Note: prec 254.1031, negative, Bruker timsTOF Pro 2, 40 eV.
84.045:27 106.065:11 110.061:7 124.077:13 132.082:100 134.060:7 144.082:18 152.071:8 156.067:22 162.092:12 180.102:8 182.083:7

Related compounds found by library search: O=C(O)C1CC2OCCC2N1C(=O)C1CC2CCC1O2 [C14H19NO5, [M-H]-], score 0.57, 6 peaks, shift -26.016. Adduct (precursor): [M-H]-. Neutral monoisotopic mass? 255.1107. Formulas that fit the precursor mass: C12H17NO5 (-1.2 ppm), C8H13F4N5 (-1.3 ppm), C7H18ClN5O3 (+2.2 ppm), C10H16F3NO3 (+8.4 ppm), C10H22FNOS2 (-9.0 ppm); 12 CHNOPSFCl formulas within 10 ppm. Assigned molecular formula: C12H17NO5. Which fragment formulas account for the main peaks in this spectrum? 156.067 C7H10NO3-, 144.082 C10H10N-, 132.082 C9H10N-, 124.077 C7H10NO-, 84.045 C4H6NO-. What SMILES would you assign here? O=C(O)C1CC2OCCC2N1C(=O)C1CCCO1.
